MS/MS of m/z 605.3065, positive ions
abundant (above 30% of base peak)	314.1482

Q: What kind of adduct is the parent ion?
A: [2M+Na]+
Q: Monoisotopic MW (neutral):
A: 291.1583
Q: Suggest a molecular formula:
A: C15H21N3O3
Q: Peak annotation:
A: 314.1482 C15H21N3NaO3+
Q: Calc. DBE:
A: 7
Q: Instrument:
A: Bruker timsTOF Pro 2
Q: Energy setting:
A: 40 eV
Q: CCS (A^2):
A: 254.7
